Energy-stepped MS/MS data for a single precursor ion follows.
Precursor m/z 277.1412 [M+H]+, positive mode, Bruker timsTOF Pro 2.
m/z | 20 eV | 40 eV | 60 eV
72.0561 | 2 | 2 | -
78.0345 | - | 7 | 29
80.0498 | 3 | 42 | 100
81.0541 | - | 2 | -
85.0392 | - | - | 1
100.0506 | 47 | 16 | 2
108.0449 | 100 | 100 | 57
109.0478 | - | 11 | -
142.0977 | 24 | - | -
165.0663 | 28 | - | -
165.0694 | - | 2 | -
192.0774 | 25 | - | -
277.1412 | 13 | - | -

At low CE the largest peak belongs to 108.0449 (C6H6NO+); by high CE, 80.0498 (C5H6N+) is largest.
FRAGMENTS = 165.0663 C8H9N2O2+, 108.0449 C6H6NO+, 80.0498 C5H6N+, 78.0345 C5H4N+
FORMULA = C12H16N6O2
NAME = N-{[2-(propan-2-yloxy)pyridin-3-yl]methyl}-2-(1H-1,2,3,4-tetrazol-1-yl)acetamide
SMILES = CC(C)Oc1ncccc1CNC(=O)Cn1cnnn1
